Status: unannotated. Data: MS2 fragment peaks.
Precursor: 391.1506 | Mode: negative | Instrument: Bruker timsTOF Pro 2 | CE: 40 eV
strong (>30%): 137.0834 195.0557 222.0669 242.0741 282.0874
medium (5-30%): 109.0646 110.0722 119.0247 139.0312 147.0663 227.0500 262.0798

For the [M-H]- case the neutral comes to 391.1506 + 1.0073 = 392.1579 Da.
Taking C18H19F3N6O from the 130 candidates at 10 ppm (+1.6 ppm error, RDBE 11).
Annotated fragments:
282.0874 C13H11F3N3O-, loss of C5H7N3
262.0798 C13H10F2N3O-, loss of C5H8FN3
242.0741 C13H9FN3O-, loss of C5H9F2N3
195.0557 C12H7N2O-, loss of C6H11F3N4
137.0834 C6H9N4-, loss of C12H9F3N2O
110.0722 C5H8N3-, loss of C13H10F3N3O
Fragment-to-structure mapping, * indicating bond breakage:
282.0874 *N1CCC(c2nc(-c3ccccc3)no2)(C(F)(F)F)C1
110.0722 *Cc1n[nH]c(CC)n1
Note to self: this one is CCc1nc(CN2CCC(c3nc(-c4ccccc4)no3)(C(F)(F)F)C2)n[nH]1, C18H19F3N6O.
